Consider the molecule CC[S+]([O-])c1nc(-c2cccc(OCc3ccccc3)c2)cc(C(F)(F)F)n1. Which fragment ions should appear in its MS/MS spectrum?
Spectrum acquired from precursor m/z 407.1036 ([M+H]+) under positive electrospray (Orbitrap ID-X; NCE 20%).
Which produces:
Major [over 30%]: 91.0537,379.0721
Moderate [5 to 30%]: 151.0571,407.1042
Minor [up to 5%]: 347.0996
